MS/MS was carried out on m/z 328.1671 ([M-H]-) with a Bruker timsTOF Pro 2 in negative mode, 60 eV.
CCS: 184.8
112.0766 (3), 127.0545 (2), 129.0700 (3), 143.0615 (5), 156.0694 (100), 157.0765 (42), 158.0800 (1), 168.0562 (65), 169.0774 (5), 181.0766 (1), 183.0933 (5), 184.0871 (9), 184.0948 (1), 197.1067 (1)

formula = C18H23N3O3
fragments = 184.0871 C11H10N3-, 168.0562 C10H6N3-, 156.0694 C10H8N2-
smiles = CC1(C)CN(Cc2cc(-c3ccccc3)n[nH]2)CC(CC(=O)O)O1
name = 2-{6,6-dimethyl-4-[(3-phenyl-1H-pyrazol-5-yl)methyl]morpholin-2-yl}acetic acid
